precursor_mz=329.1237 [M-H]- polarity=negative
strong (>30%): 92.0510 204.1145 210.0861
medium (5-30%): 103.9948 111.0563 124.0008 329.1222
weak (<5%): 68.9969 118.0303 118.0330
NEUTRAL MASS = 330.1304
CANDIDATE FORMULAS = C13H24F2O5S (-0.8 ppm), C14H17F3N4O2 (+1.9 ppm), C11H18N6O6 (+6.6 ppm), C20H15FN4 (+8.8 ppm); 57 CHNOPSFCl formulas within 10 ppm
FORMULA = C14H17F3N4O2
PRECURSOR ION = C14H16F3N4O2-
FRAGMENTS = 210.0861 C7H11F3N3O-, 204.1145 C11H14N3O-, 124.0008 C3HF3NO-, 111.0563 C5H7N2O-, 103.9948 C3F2NO-, 92.0510 C6H6N-
SMILES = c1ccc(CC(=O)N2CCN(C(=O)NCC(F)(F)F)CC2)nc1
INSTRUMENT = Bruker timsTOF Pro 2
COLLISION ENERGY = 20/40/60 eV combined
CCS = 176.9
